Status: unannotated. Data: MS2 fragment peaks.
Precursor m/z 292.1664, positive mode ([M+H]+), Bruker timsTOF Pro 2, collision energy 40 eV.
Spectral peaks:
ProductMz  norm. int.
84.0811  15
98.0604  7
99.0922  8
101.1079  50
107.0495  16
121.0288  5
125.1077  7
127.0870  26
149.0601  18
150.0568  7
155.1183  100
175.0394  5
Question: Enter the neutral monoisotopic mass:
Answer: 291.1583
Question: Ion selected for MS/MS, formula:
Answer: C15H22N3O3+
Question: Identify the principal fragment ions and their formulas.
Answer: 155.1183 C8H15N2O+, 127.0870 C6H11N2O+, 101.1079 C5H13N2+
Question: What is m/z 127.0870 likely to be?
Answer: C6H11N2O+
Question: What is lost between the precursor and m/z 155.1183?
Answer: C7H7NO2
Question: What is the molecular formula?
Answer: C15H21N3O3
Question: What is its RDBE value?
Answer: 7
Question: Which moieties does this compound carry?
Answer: amide; secondary amine; benzene ring; piperazine
Question: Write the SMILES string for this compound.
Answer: CC1CN(C(=O)CCOc2ccc(C(N)=O)cc2)CCN1
